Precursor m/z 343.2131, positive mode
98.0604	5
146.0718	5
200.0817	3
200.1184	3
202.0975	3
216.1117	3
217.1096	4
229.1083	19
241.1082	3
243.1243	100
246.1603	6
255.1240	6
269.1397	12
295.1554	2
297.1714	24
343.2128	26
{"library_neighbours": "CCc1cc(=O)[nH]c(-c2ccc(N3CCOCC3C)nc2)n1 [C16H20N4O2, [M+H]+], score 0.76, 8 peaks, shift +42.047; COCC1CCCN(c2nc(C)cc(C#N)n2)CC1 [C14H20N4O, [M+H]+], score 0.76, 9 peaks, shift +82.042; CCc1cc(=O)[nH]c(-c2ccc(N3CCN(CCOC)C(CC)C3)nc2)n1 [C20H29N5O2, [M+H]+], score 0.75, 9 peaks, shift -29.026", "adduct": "[M+H]+", "neutral_mass": "342.2056", "formula": "C19H26N4O2", "fragments": "297.1714 C17H21N4O+; 269.1397 C15H17N4O+; 255.1240 C14H15N4O+; 243.1243 C13H15N4O+; 229.1083 C12H13N4O+", "smiles": "CCOCC1CCCN(c2ccc(-c3nc(C)c(C)c(=O)[nH]3)cn2)C1", "instrument": "Bruker timsTOF Pro 2", "collision_energy": "40 eV", "ccs": "185.9"}
